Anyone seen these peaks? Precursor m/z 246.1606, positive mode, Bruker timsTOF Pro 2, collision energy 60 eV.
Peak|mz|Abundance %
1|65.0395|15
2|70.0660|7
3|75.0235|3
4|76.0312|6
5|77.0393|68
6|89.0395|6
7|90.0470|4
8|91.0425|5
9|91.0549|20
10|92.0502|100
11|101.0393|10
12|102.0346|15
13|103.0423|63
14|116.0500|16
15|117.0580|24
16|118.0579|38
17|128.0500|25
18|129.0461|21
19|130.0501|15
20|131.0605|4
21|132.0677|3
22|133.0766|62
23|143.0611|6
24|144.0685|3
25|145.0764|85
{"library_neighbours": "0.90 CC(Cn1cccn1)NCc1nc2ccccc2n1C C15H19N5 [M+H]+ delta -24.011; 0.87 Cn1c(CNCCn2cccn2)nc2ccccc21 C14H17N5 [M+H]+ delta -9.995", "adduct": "[M+H]+", "formula": "C14H19N3O", "diagnostic_ions": "77.0393 = phenyl", "smiles": "Cn1c(CNC2CCOCC2)nc2ccccc21"}
